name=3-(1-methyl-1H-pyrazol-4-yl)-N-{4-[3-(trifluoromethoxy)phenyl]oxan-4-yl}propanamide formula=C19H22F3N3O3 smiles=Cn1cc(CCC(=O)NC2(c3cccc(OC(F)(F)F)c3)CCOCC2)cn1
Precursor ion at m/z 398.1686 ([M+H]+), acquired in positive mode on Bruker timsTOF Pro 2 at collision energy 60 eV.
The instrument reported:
abundant, over 30%: 95.061 [C5H7N2+]	175.037 [C8H6F3O+]. less abundant, 5 to 30%: 103.055	109.045	115.055	128.062	129.070 [C10H9+]	187.037 [C9H6F3O+].
